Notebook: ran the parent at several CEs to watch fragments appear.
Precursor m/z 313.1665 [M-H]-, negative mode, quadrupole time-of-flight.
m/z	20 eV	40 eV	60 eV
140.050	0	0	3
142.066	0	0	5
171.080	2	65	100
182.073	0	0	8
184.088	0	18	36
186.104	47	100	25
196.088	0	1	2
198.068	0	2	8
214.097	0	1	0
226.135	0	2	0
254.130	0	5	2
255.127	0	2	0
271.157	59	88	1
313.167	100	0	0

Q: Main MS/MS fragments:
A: 271.157 C15H19N4O-, 186.104 C11H12N3-, 184.088 C11H10N3-
Q: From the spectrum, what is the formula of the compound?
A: C17H22N4O2
Q: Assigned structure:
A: CC(=O)NC(C)(C)C(=O)Nc1cc(-c2ccccc2C)nn1C
